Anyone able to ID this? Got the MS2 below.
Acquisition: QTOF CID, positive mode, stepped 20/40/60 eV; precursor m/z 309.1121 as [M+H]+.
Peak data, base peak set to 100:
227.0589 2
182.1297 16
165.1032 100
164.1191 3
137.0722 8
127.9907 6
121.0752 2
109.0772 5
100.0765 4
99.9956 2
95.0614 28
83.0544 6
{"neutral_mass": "308.1040", "precursor_ion": "C14H18ClN4O2+", "fragments": "182.1297 C9H16N3O+, 127.9907 C5H3ClNO+, 109.0772 C6H9N2+, 100.0765 C5H10NO+, 95.0614 C5H7N2+", "formula": "C14H17ClN4O2", "rdbe": "8", "groups": "amide; pyrazole; aryl chloride", "smiles": "Cn1cc(C2OCCCC2NC(=O)c2cc(Cl)c[nH]2)cn1"}
